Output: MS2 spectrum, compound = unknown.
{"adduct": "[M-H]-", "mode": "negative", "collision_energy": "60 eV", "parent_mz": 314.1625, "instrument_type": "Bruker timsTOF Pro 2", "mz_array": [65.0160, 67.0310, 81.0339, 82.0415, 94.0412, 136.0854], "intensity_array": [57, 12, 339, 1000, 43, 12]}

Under [M-H]-, neutral M equals 314.1625 + 1.0073 = 315.1698 Da.
Accurate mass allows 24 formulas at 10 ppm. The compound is C16H21N5O2 (+0.8 ppm, 9 rings plus double bonds).
My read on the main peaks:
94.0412 C4H4N3-, loss of C12H16N2O2
82.0415 C3H4N3-, loss of C13H16N2O2
65.0160 C3HN2-, loss of C13H19N3O2
Bond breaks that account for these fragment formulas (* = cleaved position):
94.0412 *Cn1nccc1N*
82.0415 *Nc1ccnn1*
65.0160 *c1ccnn1*
ID: CC(NC(=O)Nc1ccnn1CC1CCOC1)c1cccnc1  FORMULA: C16H21N5O2
